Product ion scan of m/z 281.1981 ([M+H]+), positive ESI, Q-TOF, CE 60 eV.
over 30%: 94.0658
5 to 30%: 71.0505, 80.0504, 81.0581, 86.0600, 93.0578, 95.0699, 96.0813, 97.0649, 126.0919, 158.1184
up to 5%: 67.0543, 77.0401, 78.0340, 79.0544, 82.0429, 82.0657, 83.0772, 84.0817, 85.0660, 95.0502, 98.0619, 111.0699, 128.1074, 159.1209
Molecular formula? C14H24N4O2
Output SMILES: COCC1CC(OC)CN1Cc1nnc(C)n1C1CC1
State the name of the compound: 4-cyclopropyl-3-{[(2S,4S)-4-methoxy-2-(methoxymethyl)pyrrolidin-1-yl]methyl}-5-methyl-4H-1,2,4-triazole
